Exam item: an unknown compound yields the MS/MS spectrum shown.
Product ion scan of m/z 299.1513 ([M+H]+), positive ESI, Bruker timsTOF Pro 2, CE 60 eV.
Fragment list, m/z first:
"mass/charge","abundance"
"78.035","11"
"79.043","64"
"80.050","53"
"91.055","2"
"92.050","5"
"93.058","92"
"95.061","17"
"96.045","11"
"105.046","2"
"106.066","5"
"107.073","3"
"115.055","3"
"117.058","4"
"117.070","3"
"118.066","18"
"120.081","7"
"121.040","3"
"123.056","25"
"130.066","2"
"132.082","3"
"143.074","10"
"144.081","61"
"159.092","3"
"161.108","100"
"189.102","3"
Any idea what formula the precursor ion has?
C16H19N4O2+
Write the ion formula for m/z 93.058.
C6H7N+
Give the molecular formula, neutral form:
C16H18N4O2
How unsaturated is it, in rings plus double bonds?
10
2D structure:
O=C(NC1(c2noc(C3CC3)n2)CCCC1)c1ccncc1
